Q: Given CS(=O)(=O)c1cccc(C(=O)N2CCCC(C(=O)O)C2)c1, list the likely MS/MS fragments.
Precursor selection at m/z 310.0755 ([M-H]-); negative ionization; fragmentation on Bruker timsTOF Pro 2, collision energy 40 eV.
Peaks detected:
(63.9625 | 4)
(78.9860 | 79)
(92.0268 | 19)
(139.9937 | 9)
(155.0173 | 100)
(196.0075 | 2)
(266.0853 | 15)
CCS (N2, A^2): 172.5
